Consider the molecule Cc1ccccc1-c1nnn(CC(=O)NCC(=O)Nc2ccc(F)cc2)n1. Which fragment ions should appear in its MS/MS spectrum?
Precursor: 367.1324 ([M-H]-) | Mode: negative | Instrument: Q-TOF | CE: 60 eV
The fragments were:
90.0351	24 = C6H4N-
110.0414	999 = C6H5FN-
116.0499	39 = C8H6N-
131.0610	24 = C8H7N2-
138.0360	21 = C7H5FNO-
150.0363	147 = C8H5FNO-
165.0459	38
167.0629	127 = C8H8FN2O-
CCS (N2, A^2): 185.2
